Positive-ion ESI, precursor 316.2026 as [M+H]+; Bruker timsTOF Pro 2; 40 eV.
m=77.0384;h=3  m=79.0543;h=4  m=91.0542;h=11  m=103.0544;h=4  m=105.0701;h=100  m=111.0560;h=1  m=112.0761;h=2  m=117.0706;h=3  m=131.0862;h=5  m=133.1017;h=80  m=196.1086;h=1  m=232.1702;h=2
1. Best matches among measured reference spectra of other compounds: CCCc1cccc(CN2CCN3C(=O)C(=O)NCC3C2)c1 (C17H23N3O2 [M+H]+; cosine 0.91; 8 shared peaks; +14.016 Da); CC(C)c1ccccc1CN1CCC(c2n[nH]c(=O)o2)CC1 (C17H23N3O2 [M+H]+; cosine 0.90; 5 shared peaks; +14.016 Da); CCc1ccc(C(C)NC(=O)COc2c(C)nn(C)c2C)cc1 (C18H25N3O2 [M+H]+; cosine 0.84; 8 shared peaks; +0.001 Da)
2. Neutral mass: 315.1947
3. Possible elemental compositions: C10H27ClFN7O (+1.1 ppm), C18H25N3O2 (+2.1 ppm), C13H26ClN7 (+4.8 ppm); 18 CHNOPSFCl formulas within 10 ppm
4. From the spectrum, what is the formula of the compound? C18H25N3O2
5. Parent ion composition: C18H26N3O2+
6. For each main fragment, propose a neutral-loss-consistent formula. 133.1017 C10H13+, 105.0701 C8H9+, 91.0542 C7H7+
7. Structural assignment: CCc1ccc(CCN2CC(C)OC(c3nnc(C)o3)C2)cc1
